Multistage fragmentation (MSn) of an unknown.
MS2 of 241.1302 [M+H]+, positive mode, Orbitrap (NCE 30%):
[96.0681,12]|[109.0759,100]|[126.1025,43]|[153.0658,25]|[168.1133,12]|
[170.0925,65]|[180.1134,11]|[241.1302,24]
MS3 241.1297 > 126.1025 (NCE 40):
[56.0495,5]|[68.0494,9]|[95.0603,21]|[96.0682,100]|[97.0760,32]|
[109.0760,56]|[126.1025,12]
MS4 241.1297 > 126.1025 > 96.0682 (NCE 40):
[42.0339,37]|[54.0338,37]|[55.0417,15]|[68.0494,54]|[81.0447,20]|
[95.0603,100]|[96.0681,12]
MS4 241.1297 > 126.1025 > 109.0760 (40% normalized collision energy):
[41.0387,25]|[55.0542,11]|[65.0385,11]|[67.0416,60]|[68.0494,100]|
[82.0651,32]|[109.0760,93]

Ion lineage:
C10H17N4O3+ -(C4H5NO3)-> C6H12N3+ -(CH4N)-> C5H8N2+
C10H17N4O3+ -(C4H5NO3)-> C6H12N3+ -(H3N)-> C6H9N2+
1. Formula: C10H16N4O3
2. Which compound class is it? Organic acids and derivatives > Peptidomimetics > Hybrid peptides
3. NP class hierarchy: Amino acids and Peptides > Small peptides > Dipeptides
4. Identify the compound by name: Anserine
5. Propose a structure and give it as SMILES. Cn1cncc1CC(NC(=O)CCN)C(=O)O
